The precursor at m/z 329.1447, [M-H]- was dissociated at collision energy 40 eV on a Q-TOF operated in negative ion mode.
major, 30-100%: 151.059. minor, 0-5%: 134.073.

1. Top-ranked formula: C17H22N4OS
2. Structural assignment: Cc1nnc2n1CC(NC(=O)c1cc3c(s1)CCCCC3)CC2
